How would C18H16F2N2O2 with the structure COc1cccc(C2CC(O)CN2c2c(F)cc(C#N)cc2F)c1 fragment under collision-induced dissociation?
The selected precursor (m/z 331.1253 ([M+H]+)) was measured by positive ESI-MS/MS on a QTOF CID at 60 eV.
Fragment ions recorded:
- INTENSE (30-100%): 179.042 [C9H5F2N2+]	152.032 [C8H4F2N+]	144.058	127.055	116.063	115.055
- MODERATE (5-30%): 167.043 [C8H5F2N2+]	166.021	138.015 [C7H2F2N+]	129.070 [C10H9+]	120.025	103.055	91.055	88.019	79.055 [C6H7+]	77.039 [C6H5+]
